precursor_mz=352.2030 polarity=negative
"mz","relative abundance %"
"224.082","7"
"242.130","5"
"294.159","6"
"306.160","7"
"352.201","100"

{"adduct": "[M-H]-", "candidate_formulas": "C21H27N3O2 (-0.1 ppm), C13H31N5O4S (+1.7 ppm), C19H32NO3P (-4.8 ppm); 14 CHNOPSFCl formulas within 5 ppm", "formula": "C21H27N3O2", "precursor_ion": "C21H26N3O2-", "smiles": "Cc1cc(N2CCOCC2)nc2ccc(NC(=O)C3CCCCC3)cc12", "instrument": "Orbitrap ID-X", "collision_energy": "NCE 20/60 merged"}
